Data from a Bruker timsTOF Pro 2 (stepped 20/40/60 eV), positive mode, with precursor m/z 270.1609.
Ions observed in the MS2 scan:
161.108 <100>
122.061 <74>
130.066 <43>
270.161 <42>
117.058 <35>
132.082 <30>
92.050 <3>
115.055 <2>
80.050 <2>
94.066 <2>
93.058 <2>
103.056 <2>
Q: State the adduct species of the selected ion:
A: [M+H]+
Q: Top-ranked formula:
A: C16H19N3O
Q: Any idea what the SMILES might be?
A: c1cncc(C2CCCN2Cc2ncc(C3CC3)o2)c1
